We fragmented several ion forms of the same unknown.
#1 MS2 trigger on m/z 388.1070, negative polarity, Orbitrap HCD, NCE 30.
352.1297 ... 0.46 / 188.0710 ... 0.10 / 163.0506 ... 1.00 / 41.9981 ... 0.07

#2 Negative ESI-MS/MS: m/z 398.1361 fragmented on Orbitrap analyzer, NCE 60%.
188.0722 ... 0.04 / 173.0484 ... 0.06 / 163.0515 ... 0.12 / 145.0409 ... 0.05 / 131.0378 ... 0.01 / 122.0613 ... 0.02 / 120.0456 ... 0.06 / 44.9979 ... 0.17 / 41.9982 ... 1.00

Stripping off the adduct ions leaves 353.1376 from 388.1070 as [M+Cl]-; 353.1379 from 398.1361 as [M+HCOO]-.
{"formula": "C19H19N3O4", "fragments": "from the [M+HCOO]- precursor, 173.0484 C10H7NO2-, 163.0515 C8H7N2O2-, 145.0409 C8H5N2O-, 120.0456 C7H6NO-, 41.9982 CNO-", "smiles": "COc1cccc(N2CC(NC(=O)c3cccc(C(N)=O)c3)CC2=O)c1"}
